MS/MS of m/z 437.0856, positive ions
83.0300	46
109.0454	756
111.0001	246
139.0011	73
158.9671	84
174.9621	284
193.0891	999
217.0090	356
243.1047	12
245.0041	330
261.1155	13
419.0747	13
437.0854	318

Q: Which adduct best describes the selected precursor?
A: [M+H]+
Q: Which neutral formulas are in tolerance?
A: C12H18F2N2O13 (+1.4 ppm), C16H12F3N8O2P (+2.4 ppm), C19H18ClFN4O3S (+2.5 ppm), C21H21FO5S2 (-7.2 ppm); 331 CHNOPSFCl formulas within 10 ppm
Q: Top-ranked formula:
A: C19H18ClFN4O3S
Q: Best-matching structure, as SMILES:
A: S(=O)(=O)(CCCC(=O)Nc1ncn(Cc2cccc(F)c2)n1)c1ccc(Cl)cc1
Q: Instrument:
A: Bruker timsTOF Pro 2
Q: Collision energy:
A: 20/40/60 eV combined
Q: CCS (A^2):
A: 204.6
